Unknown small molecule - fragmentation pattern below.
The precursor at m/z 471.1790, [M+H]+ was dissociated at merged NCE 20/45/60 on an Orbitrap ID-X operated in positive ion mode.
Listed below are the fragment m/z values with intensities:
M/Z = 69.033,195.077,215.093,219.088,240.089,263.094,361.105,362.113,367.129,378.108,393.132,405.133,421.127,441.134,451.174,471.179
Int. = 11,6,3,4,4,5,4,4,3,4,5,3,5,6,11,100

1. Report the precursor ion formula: C22H24FN6O5+
2. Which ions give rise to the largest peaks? 451.174 C22H23N6O5+, 441.134 C20H18FN6O5+, 69.033 C4H5O+
3. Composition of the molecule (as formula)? C22H23FN6O5
4. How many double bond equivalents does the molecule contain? 14
5. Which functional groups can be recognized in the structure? lactam, methoxy, aniline nitrogen, benzene ring, pyridine, pyrimidine, aryl fluoride
6. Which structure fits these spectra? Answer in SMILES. COc1cc(Nc2ncc(F)c(Nc3ccc4c(n3)NC(=O)C(C)(C)O4)n2)cc(OC)c1OC
